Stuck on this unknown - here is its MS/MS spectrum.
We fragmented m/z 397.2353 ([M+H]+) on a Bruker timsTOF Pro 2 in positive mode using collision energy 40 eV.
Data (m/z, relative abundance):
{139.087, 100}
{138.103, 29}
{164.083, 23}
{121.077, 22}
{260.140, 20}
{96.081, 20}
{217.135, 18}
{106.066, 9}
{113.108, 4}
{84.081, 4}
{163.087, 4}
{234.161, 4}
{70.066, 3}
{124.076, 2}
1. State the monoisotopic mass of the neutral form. 396.2274
2. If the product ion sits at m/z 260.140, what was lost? C7H11N3
3. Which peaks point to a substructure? 84.081 = tetrahydropyridinium (piperidine type)
4. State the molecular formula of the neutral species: C21H28N6O2
5. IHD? 11
6. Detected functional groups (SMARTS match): amide; tertiary amine; urea; benzene ring; piperidine; imidazole
7. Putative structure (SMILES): O=C(CN1CCC(NC(=O)NC2CCc3[nH]cnc3C2)CC1)Nc1ccccc1
